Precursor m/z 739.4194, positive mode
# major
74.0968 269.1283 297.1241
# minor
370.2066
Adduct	[2M+H]+
Formula	C21H27N3O3
Rdbe	10
Smiles	CCN(CC)C(=O)C1(NC(=O)c2cc3ccccc3c(=O)[nH]2)CCCCC1
Instrument	Bruker timsTOF Pro 2
Collision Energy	40 eV
Ccs	259.5
